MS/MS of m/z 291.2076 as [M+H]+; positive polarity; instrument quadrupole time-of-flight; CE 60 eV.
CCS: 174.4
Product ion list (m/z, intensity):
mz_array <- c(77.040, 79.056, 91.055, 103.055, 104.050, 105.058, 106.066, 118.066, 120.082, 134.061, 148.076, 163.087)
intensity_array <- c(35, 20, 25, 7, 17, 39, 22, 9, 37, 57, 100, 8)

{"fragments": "148.076 C9H10NO+; 134.061 C8H8NO+; 105.058 C7H7N+", "formula": "C17H26N2O2", "rdbe": "6", "groups": "amide, alcohol, aniline nitrogen, benzene ring", "name": "N-(2-cyclopentyl-2-hydroxypropyl)-4-(dimethylamino)benzamide", "smiles": "CN(C)c1ccc(C(=O)NCC(C)(O)C2CCCC2)cc1"}
